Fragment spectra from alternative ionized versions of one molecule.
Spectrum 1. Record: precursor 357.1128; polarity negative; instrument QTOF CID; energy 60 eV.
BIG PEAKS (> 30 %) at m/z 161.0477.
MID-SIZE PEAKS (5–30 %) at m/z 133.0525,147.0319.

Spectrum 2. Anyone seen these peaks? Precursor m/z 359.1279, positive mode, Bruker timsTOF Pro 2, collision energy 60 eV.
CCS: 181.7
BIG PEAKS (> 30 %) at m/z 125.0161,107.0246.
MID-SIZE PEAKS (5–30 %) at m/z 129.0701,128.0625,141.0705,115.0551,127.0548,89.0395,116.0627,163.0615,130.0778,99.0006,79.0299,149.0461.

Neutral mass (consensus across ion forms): 358.1201 from 357.1128 as [M-H]-; 358.1206 from 359.1279 as [M+H]+
FORMULA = C18H19ClN4O2
FRAGMENTS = from the [M-H]- precursor, 161.0477 C7H5N4O-, 147.0319 C6H3N4O-, 133.0525 C6H5N4-
SMILES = Cc1noc2ncnc(NCC3(c4cccc(Cl)c4)CCOCC3)c12
NAME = N-{[4-(3-chlorophenyl)oxan-4-yl]methyl}-3-methyl-[1,2]oxazolo[5,4-d]pyrimidin-4-amine
